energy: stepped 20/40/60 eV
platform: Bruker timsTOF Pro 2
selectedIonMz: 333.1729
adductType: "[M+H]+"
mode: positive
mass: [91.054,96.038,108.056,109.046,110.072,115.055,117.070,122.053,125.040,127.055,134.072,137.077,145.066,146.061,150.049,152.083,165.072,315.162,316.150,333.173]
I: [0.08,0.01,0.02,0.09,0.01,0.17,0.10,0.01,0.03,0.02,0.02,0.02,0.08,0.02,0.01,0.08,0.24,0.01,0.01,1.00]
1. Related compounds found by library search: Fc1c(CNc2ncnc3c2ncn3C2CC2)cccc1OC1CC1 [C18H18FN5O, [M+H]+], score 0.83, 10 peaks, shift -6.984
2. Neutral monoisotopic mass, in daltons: 332.1649
3. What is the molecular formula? C17H21FN4O2
4. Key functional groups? secondary amine, benzene ring, aryl fluoride
5. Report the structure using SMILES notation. Fc1c(CNCC2CCC(c3ncn[nH]3)O2)cccc1OC1CC1
